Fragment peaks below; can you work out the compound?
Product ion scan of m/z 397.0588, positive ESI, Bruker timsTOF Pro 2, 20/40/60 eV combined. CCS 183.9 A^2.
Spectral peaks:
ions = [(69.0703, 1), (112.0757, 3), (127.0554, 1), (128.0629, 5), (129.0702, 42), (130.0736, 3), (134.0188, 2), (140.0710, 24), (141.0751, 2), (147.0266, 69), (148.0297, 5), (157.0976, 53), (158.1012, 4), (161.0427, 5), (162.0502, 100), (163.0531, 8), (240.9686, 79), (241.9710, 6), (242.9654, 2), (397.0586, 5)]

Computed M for [M+H]+: 397.0588 - 1.0073 = 396.0515
Elemental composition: C17H21BrN2O2S, +2.1 ppm, RDBE 8.
My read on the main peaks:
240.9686 C10H10BrS+, loss of C7H12N2O2
162.0502 C10H10S+, loss of C7H12BrN2O2
161.0427 C10H9S+, loss of C7H13BrN2O2
157.0976 C7H13N2O2+, loss of C10H9BrS
147.0266 C9H7S+, loss of C8H15BrN2O2
140.0710 C7H10NO2+, loss of C10H12BrNS
112.0757 C6H10NO+, loss of C11H12BrNOS
Fragment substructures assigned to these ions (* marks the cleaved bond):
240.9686 *C1c2cc(Br)ccc2SCC1C
162.0502 *c1ccc2c(c1)C(*)C(C)CS2
161.0427 *c1ccc2c(c1)C(*)C(C)CS2
157.0976 *NC(=O)C1CC(=O)NC(C)C1
This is N-(6-bromo-3-methyl-3,4-dihydro-2H-1-benzothiopyran-4-yl)-2-methyl-6-oxopiperidine-4-carboxamide (C17H21BrN2O2S): CC1CC(C(=O)NC2c3cc(Br)ccc3SCC2C)CC(=O)N1
The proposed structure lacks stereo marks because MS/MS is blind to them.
